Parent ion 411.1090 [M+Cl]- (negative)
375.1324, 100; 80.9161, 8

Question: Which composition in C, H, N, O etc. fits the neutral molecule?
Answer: C20H19F3N2O2
Question: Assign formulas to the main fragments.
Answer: 375.1324 C20H18F3N2O2-
Question: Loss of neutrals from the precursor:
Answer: ClH (hydrogen chloride) to 375.1324
Question: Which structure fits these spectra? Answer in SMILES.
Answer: CCC(=O)N1CCCc2ccc(NC(=O)c3ccccc3C(F)(F)F)cc21
Question: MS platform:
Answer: Orbitrap ID-X
Question: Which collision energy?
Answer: NCE 15%
